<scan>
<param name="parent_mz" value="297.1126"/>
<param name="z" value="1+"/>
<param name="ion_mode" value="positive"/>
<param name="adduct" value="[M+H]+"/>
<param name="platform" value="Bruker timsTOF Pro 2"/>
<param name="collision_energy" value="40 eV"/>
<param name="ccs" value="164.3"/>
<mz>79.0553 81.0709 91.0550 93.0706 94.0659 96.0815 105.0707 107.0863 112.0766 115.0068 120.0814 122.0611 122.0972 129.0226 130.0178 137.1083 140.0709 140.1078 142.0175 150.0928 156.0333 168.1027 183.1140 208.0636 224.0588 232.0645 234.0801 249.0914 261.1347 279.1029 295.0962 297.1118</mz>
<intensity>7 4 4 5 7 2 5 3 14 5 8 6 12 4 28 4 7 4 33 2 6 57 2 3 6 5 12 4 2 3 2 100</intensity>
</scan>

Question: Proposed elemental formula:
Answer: C13H17ClN4O2
Question: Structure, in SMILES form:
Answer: O=C1NCC(O)CC12CCN(c1ncncc1Cl)CC2
